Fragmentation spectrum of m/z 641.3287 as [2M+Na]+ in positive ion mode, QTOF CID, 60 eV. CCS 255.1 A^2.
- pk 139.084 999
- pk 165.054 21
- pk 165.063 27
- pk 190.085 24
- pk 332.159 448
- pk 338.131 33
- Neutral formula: C15H23N3O4
- What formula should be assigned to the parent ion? C30H46N6NaO8+
- What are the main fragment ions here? 139.084 C5H12N2NaO+
- What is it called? ethyl 2,4-dimethyl-5-{[(propylcarbamoyl)methyl]carbamoyl}-1H-pyrrole-3-carboxylate
- Top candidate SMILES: CCCNC(=O)CNC(=O)c1[nH]c(C)c(C(=O)OCC)c1C
